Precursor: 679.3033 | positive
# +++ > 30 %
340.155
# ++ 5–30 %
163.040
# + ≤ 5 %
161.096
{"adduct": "[2M+H]+", "formula": "C20H21NO4", "fragments": "340.155 C20H22NO4+; 163.040 C9H7O3+; 161.096 C11H13O+", "rdbe": "11", "smiles": "COc1cccc(C2CCCN2C(=O)c2cccc(CC(=O)O)c2)c1", "name": "2-{3-[2-(3-methoxyphenyl)pyrrolidine-1-carbonyl]phenyl}acetic acid", "instrument": "Bruker timsTOF Pro 2", "collision_energy": "40 eV", "ccs": "247.1"}
